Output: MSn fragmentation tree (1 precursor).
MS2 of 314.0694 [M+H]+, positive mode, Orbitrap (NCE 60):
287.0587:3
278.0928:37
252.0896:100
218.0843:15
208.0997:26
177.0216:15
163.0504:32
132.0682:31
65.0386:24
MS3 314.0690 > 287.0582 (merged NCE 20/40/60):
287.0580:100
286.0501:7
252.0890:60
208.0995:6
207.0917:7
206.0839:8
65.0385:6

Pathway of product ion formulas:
C16H13ClN3O2+ -(CHN)-> C15H12ClN2O2+
1. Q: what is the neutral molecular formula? C16H12ClN3O2
2. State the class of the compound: Organoheterocyclic compounds > Azoles > Pyrazoles
3. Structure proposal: c1cc(Cl)ccc1-c1cnn(-c2ccc(C(=O)O)cc2)c1N
